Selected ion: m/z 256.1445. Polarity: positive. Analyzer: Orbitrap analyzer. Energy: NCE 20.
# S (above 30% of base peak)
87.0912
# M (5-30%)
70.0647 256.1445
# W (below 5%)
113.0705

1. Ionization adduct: [M+H]+
2. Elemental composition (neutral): C15H17N3O
3. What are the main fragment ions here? 113.0705 C5H9N2O+; 87.0912 C4H11N2+; 70.0647 C4H8N+
4. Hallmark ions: 70.0647 = pyrrolinium (proline/pyrrolidine immonium)
5. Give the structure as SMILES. O=C(Nc1cccc2ccccc12)NC1CCNC1
